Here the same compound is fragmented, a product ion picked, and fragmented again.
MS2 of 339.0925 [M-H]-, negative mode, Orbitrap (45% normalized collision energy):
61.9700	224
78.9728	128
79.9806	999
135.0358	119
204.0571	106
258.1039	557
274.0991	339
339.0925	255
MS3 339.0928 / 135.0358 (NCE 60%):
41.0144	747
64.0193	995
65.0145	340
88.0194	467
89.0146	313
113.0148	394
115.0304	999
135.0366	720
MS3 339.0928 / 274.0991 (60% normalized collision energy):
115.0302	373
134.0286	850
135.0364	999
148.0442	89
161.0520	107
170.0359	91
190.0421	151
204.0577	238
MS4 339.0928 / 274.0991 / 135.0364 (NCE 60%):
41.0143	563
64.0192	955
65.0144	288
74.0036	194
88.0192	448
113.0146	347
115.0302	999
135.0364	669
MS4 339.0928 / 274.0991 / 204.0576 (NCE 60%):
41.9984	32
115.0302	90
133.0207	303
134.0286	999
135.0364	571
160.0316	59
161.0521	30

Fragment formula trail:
C14H16FN4O3S-, minus C7H12N2O3S gives C7H4FN2-
1. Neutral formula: C14H17FN4O3S
2. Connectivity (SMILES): NS(=O)(=O)CC1CCCN(C(=O)c2cc3nc[nH]c3cc2F)C1
